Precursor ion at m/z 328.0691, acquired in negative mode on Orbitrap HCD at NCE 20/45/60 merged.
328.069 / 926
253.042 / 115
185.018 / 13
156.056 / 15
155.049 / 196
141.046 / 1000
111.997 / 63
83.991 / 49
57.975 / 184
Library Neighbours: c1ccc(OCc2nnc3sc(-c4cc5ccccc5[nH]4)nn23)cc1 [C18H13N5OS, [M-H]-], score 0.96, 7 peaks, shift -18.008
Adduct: [M-H]-
Formula: C15H15N5S2
Fragments: 253.042 C12H7N5S-
Groups: thioether, benzene ring, indole
Smiles: CCCSCc1nnc2sc(-c3cc4ccccc4[nH]3)nn12
